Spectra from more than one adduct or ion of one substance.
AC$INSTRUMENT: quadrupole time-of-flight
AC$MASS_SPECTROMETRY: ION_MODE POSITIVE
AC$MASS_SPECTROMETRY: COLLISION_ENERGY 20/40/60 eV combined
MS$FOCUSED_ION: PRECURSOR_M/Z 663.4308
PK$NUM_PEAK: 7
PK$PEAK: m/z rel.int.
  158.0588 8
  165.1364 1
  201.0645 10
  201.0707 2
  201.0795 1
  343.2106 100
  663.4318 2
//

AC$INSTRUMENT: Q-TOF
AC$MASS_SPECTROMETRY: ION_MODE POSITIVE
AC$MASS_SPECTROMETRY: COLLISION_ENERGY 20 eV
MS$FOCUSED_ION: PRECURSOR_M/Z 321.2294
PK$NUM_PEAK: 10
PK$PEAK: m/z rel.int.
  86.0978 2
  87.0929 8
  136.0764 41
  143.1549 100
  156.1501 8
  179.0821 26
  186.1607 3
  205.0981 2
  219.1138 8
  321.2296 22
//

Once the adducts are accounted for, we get 320.2208 from 663.4308 as [2M+Na]+; 320.2221 from 321.2294 as [M+H]+.
Question: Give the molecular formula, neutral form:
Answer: C17H28N4O2
Question: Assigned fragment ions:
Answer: from the [M+H]+ precursor, 179.0821 C9H11N2O2+; 156.1501 C8H18N3+; 143.1549 C8H19N2+; 136.0764 C8H10NO+; 87.0929 C4H11N2+
Question: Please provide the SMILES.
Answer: Cc1cc(C)c(CNC(=O)N2CCN(C(C)(C)C)CC2)c(=O)[nH]1
Question: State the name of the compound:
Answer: 4-tert-butyl-N-[(4,6-dimethyl-2-oxo-1,2-dihydropyridin-3-yl)methyl]piperazine-1-carboxamide
